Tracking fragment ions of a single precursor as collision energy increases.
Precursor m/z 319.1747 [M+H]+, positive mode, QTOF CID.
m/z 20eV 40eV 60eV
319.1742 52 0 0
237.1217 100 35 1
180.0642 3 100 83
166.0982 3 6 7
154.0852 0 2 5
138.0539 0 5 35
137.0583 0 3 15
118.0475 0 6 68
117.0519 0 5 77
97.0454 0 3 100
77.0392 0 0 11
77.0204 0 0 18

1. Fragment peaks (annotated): 237.1217 C10H16F3N2O+, 180.0642 C7H9F3NO+, 138.0539 C5H7F3N+, 137.0583 C6H8F3+, 118.0475 C5H6F2N+, 117.0519 C6H7F2+, 77.0204 C3H3F2+
2. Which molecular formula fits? C14H21F3N4O
3. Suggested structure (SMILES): Cc1nccn1CCCNC(=O)N1CCC(C(F)(F)F)CC1
